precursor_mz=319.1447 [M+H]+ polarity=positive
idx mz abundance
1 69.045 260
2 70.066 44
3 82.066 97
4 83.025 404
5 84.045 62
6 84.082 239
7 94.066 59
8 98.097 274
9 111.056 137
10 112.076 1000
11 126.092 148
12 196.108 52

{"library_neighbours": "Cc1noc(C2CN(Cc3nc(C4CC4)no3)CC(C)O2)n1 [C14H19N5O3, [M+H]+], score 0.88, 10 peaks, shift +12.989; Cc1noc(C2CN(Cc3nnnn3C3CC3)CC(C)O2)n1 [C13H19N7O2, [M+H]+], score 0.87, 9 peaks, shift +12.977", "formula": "C12H22N4O4S", "rdbe": "4", "groups": "tertiary amine, sulfonamide, morpholine", "smiles": "Cc1noc(C2CN(CCS(=O)(=O)N(C)C)CC(C)O2)n1", "instrument": "Bruker timsTOF Pro 2", "collision_energy": "60 eV"}
